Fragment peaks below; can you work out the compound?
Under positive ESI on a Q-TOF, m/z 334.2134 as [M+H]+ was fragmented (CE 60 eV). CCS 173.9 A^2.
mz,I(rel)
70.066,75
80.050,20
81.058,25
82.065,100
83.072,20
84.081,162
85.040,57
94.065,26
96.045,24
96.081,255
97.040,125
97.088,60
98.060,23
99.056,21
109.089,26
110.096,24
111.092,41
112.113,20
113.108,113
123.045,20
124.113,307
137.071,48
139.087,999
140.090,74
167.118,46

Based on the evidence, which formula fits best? C18H27N3O3. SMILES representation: N1(C2CCN(C(=O)NCCOc3ccc(OC)cc3)C2)CCCC1.
